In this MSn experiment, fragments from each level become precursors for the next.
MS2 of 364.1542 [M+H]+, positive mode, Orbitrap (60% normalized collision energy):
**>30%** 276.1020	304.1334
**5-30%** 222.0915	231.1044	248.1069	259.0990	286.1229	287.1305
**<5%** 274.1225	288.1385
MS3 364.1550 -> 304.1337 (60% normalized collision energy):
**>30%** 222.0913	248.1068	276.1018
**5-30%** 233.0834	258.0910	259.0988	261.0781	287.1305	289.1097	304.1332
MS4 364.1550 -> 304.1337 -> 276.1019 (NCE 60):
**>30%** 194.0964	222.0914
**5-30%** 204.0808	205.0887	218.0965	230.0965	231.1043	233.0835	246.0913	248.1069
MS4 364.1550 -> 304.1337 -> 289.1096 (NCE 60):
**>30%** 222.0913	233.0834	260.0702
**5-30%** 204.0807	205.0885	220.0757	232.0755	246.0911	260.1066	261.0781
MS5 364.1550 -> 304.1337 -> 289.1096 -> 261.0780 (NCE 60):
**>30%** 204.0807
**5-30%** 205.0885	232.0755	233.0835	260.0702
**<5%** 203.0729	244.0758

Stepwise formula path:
C22H22NO4+ -(C2H4O2)-> C20H18NO2+ -(C2H4)-> C18H14NO2+
C22H22NO4+ -(C2H4O2)-> C20H18NO2+ -(CH3)-> C19H15NO2+ -(C2H4)-> C17H11NO2+
Q: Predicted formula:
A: C22H21NO4
Q: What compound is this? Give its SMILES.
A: COC(=O)C(O)c1c(C)nc2ccccc2c1-c1ccc2c(c1)CCCO2
Q: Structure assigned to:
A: methyl 2-(4-(chroman-6-yl)-2-methylquinolin-3-yl)-2-hydroxyacetate
